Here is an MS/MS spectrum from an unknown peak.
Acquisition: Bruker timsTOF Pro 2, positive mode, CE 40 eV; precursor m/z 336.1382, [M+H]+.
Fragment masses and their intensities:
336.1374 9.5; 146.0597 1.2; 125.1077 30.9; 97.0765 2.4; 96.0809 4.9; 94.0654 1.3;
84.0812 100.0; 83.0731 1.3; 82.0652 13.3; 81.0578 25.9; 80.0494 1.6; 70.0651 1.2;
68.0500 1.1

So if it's [M+H]+, the molecule itself is 336.1382 - 1.0073 = 335.1309 Da.
Of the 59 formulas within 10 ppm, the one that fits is C16H21N3O3S (+1.7 ppm, RDBE 8).
Taking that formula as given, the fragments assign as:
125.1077 C7H13N2+, loss of C9H9NO3S
96.0809 C6H10N+, loss of C10H12N2O3S
84.0812 C5H10N+, loss of C11H12N2O3S
82.0652 C5H8N+, loss of C11H14N2O3S
81.0578 C5H7N+, loss of C11H15N2O3S
Interpreted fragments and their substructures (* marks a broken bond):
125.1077 *N1CCN2CCCC2C1
With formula C16H21N3O3S, the structure that explains the spectrum is C1CCN2CCN(S(=O)(=O)c3ccc4c(c3)C(=O)NCC4)CC12.
